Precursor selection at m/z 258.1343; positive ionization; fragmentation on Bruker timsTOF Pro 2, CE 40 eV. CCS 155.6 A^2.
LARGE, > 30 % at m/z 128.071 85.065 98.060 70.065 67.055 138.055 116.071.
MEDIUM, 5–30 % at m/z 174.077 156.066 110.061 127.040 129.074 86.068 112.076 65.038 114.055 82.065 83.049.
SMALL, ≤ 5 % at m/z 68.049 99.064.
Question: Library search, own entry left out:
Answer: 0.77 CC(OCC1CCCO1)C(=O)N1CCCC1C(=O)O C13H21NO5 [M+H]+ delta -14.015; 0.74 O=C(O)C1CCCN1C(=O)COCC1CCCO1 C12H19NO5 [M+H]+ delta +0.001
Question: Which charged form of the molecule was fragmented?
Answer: [M+H]+
Question: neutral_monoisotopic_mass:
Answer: 257.1263
Question: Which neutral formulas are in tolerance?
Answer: C13H23NS2 (-0.7 ppm), C9H20FNO6 (-1.7 ppm), C12H19NO5 (+2.7 ppm), C10H16FN5O2 (-6.9 ppm), C13H20FNOS (+8.0 ppm); 11 CHNOPSFCl formulas within 10 ppm
Question: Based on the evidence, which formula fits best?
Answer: C12H19NO5
Question: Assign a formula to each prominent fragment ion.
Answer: 128.071 C6H10NO2+; 98.060 C5H8NO+; 85.065 C5H9O+
Question: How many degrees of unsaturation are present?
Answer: 4
Question: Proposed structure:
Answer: O=C(O)C1CCN(C(=O)COCC2CCCO2)C1
